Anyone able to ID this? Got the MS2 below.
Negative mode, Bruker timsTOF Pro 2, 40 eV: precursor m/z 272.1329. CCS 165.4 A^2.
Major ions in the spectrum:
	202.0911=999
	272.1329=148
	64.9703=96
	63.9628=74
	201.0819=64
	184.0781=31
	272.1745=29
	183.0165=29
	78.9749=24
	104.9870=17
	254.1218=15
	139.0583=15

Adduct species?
[M-H]-
Which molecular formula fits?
C13H23NO3S
Putative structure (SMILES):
O=S(=O)(NC1CCC2CCCC2C1)C1CCOC1
